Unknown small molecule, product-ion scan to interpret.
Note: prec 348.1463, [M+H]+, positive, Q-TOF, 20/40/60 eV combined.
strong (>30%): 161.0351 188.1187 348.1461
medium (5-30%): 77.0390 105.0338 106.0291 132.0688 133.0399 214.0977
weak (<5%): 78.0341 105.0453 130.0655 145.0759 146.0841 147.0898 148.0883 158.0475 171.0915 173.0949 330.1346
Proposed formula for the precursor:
C19H18N5O2+
Fragment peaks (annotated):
214.0977 C12H12N3O+; 188.1187 C11H14N3+; 161.0351 C8H5N2O2+; 133.0399 C7H5N2O+; 105.0453 C6H5N2+; 105.0338 C7H5O+; 78.0341 C5H4N+; 77.0390 C6H5+
From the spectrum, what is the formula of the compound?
C19H17N5O2
What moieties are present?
amide, benzene ring, furan, pyrazole
Proposed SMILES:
Cc1cc(C)n(-c2cccc(NC(=O)c3cc(-c4ccco4)[nH]n3)c2)n1
